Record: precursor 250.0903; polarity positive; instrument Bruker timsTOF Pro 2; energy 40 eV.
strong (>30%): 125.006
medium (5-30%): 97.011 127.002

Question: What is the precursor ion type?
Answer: [M+H-H2O]+
Question: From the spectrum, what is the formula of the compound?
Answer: C13H17NO3S
Question: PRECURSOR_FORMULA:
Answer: C13H16NO2S+
Question: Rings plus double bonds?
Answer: 6
Question: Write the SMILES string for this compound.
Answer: Cc1cscc1C(=O)N(CC(C)C(=O)O)C1CC1
